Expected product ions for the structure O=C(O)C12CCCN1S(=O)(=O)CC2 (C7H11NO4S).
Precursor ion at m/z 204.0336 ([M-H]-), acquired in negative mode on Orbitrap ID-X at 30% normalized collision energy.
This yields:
x=63.962 y=100 annotation=O2S- / x=156.066 y=45 / x=112.076 y=12 annotation=C6H10NO- / x=204.033 y=8 annotation=C7H10NO4S- / x=112.040 y=6 annotation=C5H6NO2- / x=64.970 y=4 annotation=HO2S- / x=160.043 y=3 annotation=C6H10NO2S- / x=79.957 y=3 annotation=O3S-
